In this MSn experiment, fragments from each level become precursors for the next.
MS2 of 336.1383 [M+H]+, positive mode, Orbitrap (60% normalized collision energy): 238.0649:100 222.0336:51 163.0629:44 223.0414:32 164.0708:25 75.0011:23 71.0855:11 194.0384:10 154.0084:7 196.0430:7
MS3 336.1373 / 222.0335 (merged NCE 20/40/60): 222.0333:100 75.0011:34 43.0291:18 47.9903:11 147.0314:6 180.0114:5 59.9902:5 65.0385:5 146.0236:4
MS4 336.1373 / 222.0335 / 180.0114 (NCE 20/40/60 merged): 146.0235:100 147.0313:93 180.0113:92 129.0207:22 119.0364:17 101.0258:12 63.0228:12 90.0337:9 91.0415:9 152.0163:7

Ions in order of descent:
C16H22N3O3S+, minus C7H14O gives C9H8N3O2S+, minus CH2N2 gives C8H6NO2S+
FORMULA	C16H21N3O3S
NAME	N-[5-(3,4-dimethoxyphenyl)-1,3,4-thiadiazol-2-yl]-2-ethylbutanamide
SMILES	CCC(CC)C(=O)Nc1nnc(-c2ccc(OC)c(OC)c2)s1
